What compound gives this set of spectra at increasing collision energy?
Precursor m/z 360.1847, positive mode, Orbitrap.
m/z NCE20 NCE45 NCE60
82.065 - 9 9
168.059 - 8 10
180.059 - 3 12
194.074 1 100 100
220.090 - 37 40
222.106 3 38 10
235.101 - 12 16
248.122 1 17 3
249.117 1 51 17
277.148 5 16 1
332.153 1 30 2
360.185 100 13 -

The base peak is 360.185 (C18H26N5OS+) when the collision energy is low and 194.074 (C9H12N3S+) when it is high.
What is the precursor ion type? [M+H]+
Fragmentation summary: 332.153 C16H22N5OS+; 277.148 C14H21N4S+; 249.117 C12H17N4S+; 248.122 C13H18N3S+; 235.101 C11H15N4S+; 222.106 C11H16N3S+; 220.090 C11H14N3S+; 194.074 C9H12N3S+
Formula: C18H25N5OS
Structural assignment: CSc1nc(C2CCC2)cc(N2CCN(Cc3cc(C)on3)CC2)n1
